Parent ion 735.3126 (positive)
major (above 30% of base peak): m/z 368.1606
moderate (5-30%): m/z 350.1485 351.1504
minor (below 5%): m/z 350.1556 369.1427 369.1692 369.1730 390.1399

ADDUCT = [2M+H]+
FORMULA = C20H21N3O4
FRAGMENTS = 368.1606 C20H22N3O4+; 350.1485 C20H20N3O3+
SMILES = O=C(CNc1ccccc1N1CCCC1=O)NCc1ccc2c(c1)OCO2
NAME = N-[(1,3-dioxaindan-5-yl)methyl]-2-{[2-(2-oxopyrrolidin-1-yl)phenyl]amino}acetamide
INSTRUMENT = Bruker timsTOF Pro 2
COLLISION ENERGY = 20 eV
CCS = 259.0
